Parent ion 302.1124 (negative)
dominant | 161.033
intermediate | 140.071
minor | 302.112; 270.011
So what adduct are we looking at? [M-H]-. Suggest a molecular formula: C13H16F3N3O2. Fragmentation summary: 161.033 C6H4F3N2-, 140.071 C7H10NO2-. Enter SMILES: OCC1(NC(=O)Nc2ccc(C(F)(F)F)nc2)CCCC1. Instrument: Orbitrap ID-X. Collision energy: NCE 20%.
